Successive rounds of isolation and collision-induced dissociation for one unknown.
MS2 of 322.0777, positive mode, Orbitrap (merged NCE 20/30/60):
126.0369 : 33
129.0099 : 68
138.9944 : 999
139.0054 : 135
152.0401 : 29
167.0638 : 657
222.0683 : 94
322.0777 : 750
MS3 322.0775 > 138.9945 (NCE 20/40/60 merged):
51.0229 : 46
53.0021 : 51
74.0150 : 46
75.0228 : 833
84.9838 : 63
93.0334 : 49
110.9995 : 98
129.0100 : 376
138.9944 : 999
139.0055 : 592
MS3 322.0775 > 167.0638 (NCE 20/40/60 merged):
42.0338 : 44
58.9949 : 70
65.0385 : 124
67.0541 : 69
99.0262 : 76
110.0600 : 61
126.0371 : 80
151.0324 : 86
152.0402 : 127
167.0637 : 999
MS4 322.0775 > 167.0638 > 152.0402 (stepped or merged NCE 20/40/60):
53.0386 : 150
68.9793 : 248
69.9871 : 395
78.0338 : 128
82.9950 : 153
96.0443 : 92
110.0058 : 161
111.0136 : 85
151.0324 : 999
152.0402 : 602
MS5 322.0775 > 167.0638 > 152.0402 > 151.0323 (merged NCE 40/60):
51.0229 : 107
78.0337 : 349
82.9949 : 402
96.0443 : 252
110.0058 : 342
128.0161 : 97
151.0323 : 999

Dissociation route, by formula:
C15H17ClN3OS+ -(C8H13N3S)-> C7H4ClO+
C15H17ClN3OS+ -(C7H6ClNO)-> C8H11N2S+ -(CH3)-> C7H8N2S+ -(H)-> C7H7N2S+
Ionization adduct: [M+H]+. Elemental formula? C15H16ClN3OS. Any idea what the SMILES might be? Cc1nnc(C2CCCN(C(=O)c3ccc(Cl)cc3)C2)s1.
